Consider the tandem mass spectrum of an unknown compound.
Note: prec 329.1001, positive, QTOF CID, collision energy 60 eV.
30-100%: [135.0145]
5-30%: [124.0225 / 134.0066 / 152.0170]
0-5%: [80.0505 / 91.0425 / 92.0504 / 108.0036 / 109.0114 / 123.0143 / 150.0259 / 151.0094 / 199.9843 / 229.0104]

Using [M+H]+, the arithmetic 329.1001 - 1.0073 gives 328.0928 Da for M.
Formula: C14H20N2O3S2, +3.9 ppm, RDBE 6 (one of 76 candidates at 10 ppm).
Proposed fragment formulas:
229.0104 C8H9N2O2S2+, loss of C6H12O
135.0145 C7H5NS+, loss of C7H16NO3S
134.0066 C7H4NS+, loss of C7H17NO3S
124.0225 C6H6NS+, loss of C8H15NO3S
Rough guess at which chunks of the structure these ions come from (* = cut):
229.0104 *N(C)S(=O)(=O)c1cnc2ccsc2c1
135.0145 *c1cnc2ccsc2c1
134.0066 *c1cnc2ccsc2c1
Candidate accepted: CN(C(CO)C(C)(C)C)S(=O)(=O)c1cnc2ccsc2c1, C14H20N2O3S2.
